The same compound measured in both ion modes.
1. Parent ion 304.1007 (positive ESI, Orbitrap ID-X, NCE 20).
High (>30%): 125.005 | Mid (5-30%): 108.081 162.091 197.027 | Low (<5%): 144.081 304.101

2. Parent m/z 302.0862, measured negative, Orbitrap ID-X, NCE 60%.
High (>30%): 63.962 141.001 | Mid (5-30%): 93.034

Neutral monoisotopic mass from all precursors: 303.0934 from 304.1007 as [M+H]+; 303.0935 from 302.0862 as [M-H]-.
FORMULA	C16H17NO3S
FRAGMENTS	from the [M-H]- precursor, 63.962 O2S-
SMILES	Cc1ccccc1NC(=O)CCS(=O)(=O)c1ccccc1
NAME	3-(benzenesulfonyl)-N-(2-methylphenyl)propanamide
